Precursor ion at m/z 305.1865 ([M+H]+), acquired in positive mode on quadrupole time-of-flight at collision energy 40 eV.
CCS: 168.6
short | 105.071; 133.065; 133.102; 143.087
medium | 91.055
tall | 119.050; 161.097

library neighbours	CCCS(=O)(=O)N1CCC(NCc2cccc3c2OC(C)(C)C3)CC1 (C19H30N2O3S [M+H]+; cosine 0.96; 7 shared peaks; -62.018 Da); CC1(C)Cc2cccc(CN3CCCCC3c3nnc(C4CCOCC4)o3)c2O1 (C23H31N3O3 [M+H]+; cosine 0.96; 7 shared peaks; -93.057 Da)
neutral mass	304.1787
candidate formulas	C17H24N2O3 (+1.7 ppm), C11H25N6O2P (+5.1 ppm), C10H21FN8O2 (+6.8 ppm); 15 CHNOPSFCl formulas within 10 ppm
formula	C17H24N2O3
fragments	161.097 C11H13O+; 133.102 C10H13+; 119.050 C8H7O+; 105.071 C8H9+; 91.055 C7H7+
rdbe	7
smiles	CC1OCCN(Cc2cccc3c2OC(C)(C)C3)C1C(N)=O
